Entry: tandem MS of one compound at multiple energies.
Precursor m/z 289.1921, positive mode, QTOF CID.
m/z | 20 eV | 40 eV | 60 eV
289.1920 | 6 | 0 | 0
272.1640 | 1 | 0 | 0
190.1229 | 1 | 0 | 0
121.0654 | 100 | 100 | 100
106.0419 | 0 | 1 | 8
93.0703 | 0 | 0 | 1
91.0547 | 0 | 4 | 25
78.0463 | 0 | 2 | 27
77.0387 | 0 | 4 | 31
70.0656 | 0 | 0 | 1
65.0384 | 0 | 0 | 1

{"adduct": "[M+H]+", "fragments": "121.0654 C8H9O+, 91.0547 C7H7+, 78.0463 C6H6+, 77.0387 C6H5+", "formula": "C17H24N2O2", "smiles": "COc1ccc(CN(C(=O)CC2(N)CCC2)C2CC2)cc1", "name": "2-(1-aminocyclobutyl)-N-cyclopropyl-N-[(4-methoxyphenyl)methyl]acetamide"}
